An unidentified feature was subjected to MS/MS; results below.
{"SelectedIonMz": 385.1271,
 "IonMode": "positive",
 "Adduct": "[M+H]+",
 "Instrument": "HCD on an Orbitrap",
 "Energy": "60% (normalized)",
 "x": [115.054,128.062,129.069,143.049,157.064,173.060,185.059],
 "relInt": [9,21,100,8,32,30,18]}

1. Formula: C21H20O7
2. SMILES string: COc1cc(C2c3cc4c(cc3CC3COC(=O)C32)OCO4)cc(OC)c1O
3. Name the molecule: 4'-Demethyldeoxypodophyllotoxin
